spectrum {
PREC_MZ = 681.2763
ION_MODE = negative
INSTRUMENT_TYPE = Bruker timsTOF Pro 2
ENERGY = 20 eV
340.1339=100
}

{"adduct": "[2M-H]-", "neutral_mass": "341.1409", "formula": "C15H23N3O4S"}
